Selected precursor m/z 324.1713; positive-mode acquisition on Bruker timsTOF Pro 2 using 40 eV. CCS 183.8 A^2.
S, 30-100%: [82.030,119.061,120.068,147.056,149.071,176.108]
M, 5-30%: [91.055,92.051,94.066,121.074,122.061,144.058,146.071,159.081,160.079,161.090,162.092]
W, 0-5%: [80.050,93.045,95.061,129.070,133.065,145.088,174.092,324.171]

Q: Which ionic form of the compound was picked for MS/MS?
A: [M+H]+
Q: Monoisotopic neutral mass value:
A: 323.1634
Q: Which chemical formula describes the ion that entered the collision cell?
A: C19H22N3O2+
Q: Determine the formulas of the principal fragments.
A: 176.108 C11H14NO+, 149.071 C8H9N2O+, 82.030 C4H4NO+
Q: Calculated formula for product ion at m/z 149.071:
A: C8H9N2O+
Q: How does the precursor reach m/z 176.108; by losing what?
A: C8H8N2O
Q: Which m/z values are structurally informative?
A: 91.055 = benzyl/tropylium
Q: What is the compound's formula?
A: C19H21N3O2
Q: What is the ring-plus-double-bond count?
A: 11
Q: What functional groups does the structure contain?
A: amide, methoxy, benzene ring, pyrrolidine, pyrimidine
Q: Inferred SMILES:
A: COc1ccccc1C1CCN(C(=O)c2cnc(C3CC3)nc2)C1
Q: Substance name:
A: 2-cyclopropyl-5-[3-(2-methoxyphenyl)pyrrolidine-1-carbonyl]pyrimidine
